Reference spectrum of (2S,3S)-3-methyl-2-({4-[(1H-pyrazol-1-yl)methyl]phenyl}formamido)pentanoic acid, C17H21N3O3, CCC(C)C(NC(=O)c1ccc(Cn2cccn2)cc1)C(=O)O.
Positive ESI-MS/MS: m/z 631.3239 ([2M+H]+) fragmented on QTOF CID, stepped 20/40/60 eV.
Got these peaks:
Mass       Relative
86.0966    0.04
106.0654   0.03
134.0606   0.15
157.0770   0.04
185.0715   0.51
203.0822   0.03
204.1388   0.10
230.1185   0.04
248.1288   0.25
270.1610   0.11
316.1663   1.00
